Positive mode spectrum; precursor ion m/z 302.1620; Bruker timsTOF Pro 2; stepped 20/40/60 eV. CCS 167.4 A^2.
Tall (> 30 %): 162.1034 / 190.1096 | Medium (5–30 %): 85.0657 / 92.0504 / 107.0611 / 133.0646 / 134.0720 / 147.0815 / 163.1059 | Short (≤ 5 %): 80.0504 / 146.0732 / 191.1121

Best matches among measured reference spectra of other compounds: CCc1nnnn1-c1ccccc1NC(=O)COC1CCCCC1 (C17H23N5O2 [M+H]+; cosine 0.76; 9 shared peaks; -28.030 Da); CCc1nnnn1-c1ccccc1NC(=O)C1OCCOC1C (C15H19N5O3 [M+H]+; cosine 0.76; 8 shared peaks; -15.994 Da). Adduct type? [M+H]+. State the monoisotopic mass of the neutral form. 301.1539. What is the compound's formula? C15H19N5O2. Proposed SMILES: CCc1nnnn1-c1ccccc1NC(=O)C1CCCOC1. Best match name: N-[2-(5-ethyl-1H-1,2,3,4-tetrazol-1-yl)phenyl]oxane-3-carboxamide.
